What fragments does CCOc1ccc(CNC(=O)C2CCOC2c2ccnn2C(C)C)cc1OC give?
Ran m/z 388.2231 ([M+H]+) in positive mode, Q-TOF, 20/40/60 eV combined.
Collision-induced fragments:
{"mz_array": [94.041, 121.076, 122.037, 137.061, 139.087, 165.092, 388.223], "intensity_array": [5, 7, 13, 100, 3, 41, 46], "ion": ["", "C7H9N2+", "", "C8H9O2+", "C7H11N2O+", "C10H13O2+", "C21H30N3O4+"]}
Ion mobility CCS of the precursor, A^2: 186.9
